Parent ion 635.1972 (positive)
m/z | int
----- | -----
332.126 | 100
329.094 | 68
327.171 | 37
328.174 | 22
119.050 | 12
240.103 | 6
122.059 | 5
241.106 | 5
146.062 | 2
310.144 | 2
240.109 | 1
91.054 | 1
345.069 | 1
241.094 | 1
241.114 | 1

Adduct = [2M+Na]+
Neutral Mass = 306.1038
Formula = C15H18N2O3S
Smiles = CC1(C)CCCN1S(=O)(=O)c1ccccc1-c1ccno1
Instrument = Bruker timsTOF Pro 2
Collision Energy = stepped 20/40/60 eV
Ccs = 236.5
